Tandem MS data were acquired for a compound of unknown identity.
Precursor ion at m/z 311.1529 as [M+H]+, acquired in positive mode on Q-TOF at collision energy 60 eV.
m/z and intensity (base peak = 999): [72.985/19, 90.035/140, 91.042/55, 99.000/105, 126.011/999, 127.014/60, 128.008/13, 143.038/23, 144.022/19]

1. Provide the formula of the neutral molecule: C16H23ClN2O2
2. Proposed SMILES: CCC(OC1CCCCC1)C(=O)NCc1ccc(Cl)cn1
